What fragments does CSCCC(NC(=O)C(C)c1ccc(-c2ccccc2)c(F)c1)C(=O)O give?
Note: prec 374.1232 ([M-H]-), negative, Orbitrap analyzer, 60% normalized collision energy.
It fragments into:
199.092	10.4 "C14H12F-"
197.076	3.1 "C14H10F-"
148.043	6.0 "C5H10NO2S-"
100.040	3.3 "C4H6NO2-"
46.995	100.0 "CH3S-"
